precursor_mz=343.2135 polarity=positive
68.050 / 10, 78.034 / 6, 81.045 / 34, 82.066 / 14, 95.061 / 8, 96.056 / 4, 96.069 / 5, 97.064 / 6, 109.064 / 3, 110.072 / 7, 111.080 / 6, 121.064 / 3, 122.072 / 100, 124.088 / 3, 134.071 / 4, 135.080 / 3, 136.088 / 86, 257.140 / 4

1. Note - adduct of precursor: [M+H]+
2. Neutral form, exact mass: 342.2056
3. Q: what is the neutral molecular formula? C19H26N4O2
4. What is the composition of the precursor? C19H27N4O2+
5. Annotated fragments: 136.088 C7H10N3+, 122.072 C6H8N3+, 110.072 C5H8N3+, 97.064 C6H9O+, 82.066 C5H8N+, 81.045 C4H5N2+, 78.034 C5H4N+, 68.050 C4H6N+
6. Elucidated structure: CN(C(=O)C(C)(C)C)c1ccc(OCc2nnc(C3CC3)n2C)cc1
7. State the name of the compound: N-{4-[(5-cyclopropyl-4-methyl-4H-1,2,4-triazol-3-yl)methoxy]phenyl}-N,2,2-trimethylpropanamide
8. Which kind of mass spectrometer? Bruker timsTOF Pro 2
9. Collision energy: 60 eV
10. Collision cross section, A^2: 177.2
